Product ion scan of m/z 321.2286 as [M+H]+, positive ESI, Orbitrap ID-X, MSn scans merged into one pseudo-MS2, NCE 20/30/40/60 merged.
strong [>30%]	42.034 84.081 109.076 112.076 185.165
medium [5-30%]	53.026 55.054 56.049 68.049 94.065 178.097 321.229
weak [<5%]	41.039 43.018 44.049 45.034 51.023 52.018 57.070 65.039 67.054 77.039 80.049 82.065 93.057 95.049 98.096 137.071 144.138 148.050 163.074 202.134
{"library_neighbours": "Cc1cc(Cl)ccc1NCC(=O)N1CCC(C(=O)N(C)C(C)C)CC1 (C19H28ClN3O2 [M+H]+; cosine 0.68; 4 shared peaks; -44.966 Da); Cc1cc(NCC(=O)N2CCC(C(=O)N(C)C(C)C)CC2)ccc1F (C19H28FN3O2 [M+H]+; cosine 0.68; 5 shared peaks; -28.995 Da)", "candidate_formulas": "C17H28N4O2 (+0.3 ppm), C10H28N10S (-1.8 ppm), C14H29FN4O3 (-3.3 ppm), C15H33N2O3P (-4.9 ppm); 7 CHNOPSFCl formulas within 5 ppm", "formula": "C17H28N4O2", "fragments": "185.165 C10H21N2O+, 112.076 C6H10NO+, 109.076 C6H9N2+, 84.081 C5H10N+, 42.034 C2H4N+", "groups": "amide; piperidine; pyrazole", "smiles": "Cc1n[nH]c(C)c1CC(=O)N1CCC(C(=O)NCC(C)C)CC1"}
